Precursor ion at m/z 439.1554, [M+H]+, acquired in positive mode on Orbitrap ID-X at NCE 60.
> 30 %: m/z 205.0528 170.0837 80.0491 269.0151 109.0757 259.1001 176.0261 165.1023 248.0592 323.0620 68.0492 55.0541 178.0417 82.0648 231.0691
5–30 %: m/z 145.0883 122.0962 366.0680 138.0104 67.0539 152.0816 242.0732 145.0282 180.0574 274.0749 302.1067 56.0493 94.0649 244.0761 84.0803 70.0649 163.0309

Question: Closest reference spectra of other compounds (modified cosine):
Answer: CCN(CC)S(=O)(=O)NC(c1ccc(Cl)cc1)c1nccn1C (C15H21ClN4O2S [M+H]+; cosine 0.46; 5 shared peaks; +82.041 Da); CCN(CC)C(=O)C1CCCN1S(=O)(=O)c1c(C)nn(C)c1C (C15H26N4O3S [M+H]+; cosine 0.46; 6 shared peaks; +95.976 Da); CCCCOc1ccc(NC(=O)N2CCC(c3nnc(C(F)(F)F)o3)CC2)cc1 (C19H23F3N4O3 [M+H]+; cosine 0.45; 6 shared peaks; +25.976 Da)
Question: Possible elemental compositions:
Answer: C23H25F3O3S (+1.1 ppm), C18H20F6N4O2 (-2.1 ppm), C20H27ClN4O3S (-2.5 ppm); 126 CHNOPSFCl formulas within 5 ppm
Question: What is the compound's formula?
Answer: C20H27ClN4O3S
Question: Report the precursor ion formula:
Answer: C20H28ClN4O3S+
Question: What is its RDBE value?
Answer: 9
Question: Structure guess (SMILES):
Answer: CC1=C(c2ccc(Cl)cc2)S(=O)(=O)N=C1N1CCC(NC(=O)NC(C)(C)C)CC1
Question: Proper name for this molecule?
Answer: 1-{1-[5-(4-CHLOROPHENYL)-4-METHYL-1,1-DIOXIDO-3-ISOTHIAZOLYL]-4-PIPERIDINYL}-3-(2-METHYL-2-PROPANYL)UREA
